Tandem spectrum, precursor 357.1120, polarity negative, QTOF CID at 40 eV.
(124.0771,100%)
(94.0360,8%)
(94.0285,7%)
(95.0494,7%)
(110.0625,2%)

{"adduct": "[M-H]-", "candidate_formulas": "C18H19ClN4O2 (-1.1 ppm), C9H21ClFN8O2P (-1.4 ppm), C8H19F5N6O2S (-4.9 ppm); 97 CHNOPSFCl formulas within 10 ppm", "formula": "C18H19ClN4O2", "precursor_ion": "C18H18ClN4O2-", "fragments": "124.0771 C7H10NO-, 95.0494 C6H7O-", "smiles": "Cc1cn(-c2ccccc2Cl)nc1NC(=O)N(C)C(C)c1ccco1"}
